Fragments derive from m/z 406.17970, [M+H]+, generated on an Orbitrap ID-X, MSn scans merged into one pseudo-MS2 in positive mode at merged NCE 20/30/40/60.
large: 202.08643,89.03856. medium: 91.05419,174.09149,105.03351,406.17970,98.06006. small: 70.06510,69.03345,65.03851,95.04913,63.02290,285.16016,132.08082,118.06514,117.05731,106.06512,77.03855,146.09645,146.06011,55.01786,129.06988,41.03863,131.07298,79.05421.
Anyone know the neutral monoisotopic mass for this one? 405.1722. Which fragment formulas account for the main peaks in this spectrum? 202.08643 C12H12NO2+, 174.09149 C11H12NO+, 105.03351 C7H5O+, 91.05419 C7H7+, 89.03856 C7H5+. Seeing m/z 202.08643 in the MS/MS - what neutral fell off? C8H16N2O2S. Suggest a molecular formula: C20H27N3O4S. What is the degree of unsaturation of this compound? 9. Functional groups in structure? amide; lactam; sulfonamide; benzene ring; piperidine. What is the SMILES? S1(=O)(=O)CCCN1C1CCCN(C(=O)c2ccc(CN3CCCC3=O)cc2)C1.
